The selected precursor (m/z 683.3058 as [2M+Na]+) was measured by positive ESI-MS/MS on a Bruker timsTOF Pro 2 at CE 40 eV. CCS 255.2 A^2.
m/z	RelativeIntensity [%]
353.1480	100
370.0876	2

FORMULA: C18H22N2O4
FRAGMENTS: 353.1480 C18H22N2NaO4+
